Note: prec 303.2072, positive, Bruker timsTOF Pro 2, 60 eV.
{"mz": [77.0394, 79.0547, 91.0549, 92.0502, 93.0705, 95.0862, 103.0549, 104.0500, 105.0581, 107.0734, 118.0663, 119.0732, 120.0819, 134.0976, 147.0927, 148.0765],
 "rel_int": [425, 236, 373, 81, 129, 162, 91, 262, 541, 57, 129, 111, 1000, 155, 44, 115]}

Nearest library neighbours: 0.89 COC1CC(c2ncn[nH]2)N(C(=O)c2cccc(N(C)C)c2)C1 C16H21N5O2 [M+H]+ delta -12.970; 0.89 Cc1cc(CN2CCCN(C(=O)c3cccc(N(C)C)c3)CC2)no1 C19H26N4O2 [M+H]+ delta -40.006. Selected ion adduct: [M+H]+. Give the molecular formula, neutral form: C18H26N2O2. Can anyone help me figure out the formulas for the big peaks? 120.0819 C8H10N+, 105.0581 C7H7N+, 77.0394 C6H5+. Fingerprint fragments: 77.0394 = phenyl. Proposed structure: CN(C)c1cccc(C(=O)N2CCOC3(CCCCC3)C2)c1.
